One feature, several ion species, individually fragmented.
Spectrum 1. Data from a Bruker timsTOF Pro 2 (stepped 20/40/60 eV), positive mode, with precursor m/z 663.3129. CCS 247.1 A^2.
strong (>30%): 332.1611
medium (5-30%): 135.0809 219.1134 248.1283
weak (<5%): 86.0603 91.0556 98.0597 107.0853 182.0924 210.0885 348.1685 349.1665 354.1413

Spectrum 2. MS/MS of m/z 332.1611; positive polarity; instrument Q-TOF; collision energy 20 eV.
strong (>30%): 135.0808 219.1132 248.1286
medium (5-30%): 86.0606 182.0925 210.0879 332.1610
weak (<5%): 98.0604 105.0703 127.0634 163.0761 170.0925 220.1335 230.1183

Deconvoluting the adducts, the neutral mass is 331.1528 from 663.3129 as [2M+H]+, 331.1538 from 332.1611 as [M+H]+.
So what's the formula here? C17H21N3O4. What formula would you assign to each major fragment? from the [M+H]+ precursor, 248.1286 C14H18NO3+; 210.0879 C9H12N3O3+; 182.0925 C8H12N3O2+; 135.0808 C9H11O+; 86.0606 C4H8NO+. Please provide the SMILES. C1OCCN(C(=O)COc2ccc(CC)cc2)C1c1nnc(C)o1.
